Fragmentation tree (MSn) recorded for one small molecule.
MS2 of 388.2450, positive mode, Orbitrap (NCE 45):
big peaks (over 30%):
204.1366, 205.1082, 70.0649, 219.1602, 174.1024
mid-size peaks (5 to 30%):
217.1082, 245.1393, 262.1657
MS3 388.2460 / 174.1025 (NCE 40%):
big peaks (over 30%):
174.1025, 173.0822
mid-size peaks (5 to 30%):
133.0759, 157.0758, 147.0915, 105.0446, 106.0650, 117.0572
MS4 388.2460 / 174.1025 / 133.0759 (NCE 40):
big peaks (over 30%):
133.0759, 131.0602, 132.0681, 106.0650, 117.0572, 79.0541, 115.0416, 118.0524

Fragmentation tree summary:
C19H30N7O2+, minus C9H18N4O2 gives C10H12N3+, minus C2H3N gives C8H9N2+
Name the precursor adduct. [M+H]+. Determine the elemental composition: C19H29N7O2. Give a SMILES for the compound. CCc1noc(CN(C)C(=O)c2nc(C)c(C)c(N3CCC(N(C)C)C3)n2)n1.
